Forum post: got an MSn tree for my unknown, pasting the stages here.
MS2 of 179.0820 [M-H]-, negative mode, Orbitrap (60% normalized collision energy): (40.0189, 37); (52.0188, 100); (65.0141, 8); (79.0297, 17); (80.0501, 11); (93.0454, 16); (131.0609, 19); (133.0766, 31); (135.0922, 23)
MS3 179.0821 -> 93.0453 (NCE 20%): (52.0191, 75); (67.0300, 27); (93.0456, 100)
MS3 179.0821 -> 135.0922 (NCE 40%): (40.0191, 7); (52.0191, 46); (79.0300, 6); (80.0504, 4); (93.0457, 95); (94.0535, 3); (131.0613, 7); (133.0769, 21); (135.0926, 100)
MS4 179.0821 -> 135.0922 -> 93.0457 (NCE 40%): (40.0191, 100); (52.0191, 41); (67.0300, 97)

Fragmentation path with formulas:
C9H11N2O2- -(C4H6O2)-> C5H5N2-
C9H11N2O2- -(CO2)-> C8H11N2- -(C3H6)-> C5H5N2-
Question: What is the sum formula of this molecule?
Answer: C9H12N2O2
Question: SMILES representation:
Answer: CC1CCc2[nH]nc(C(=O)O)c2C1
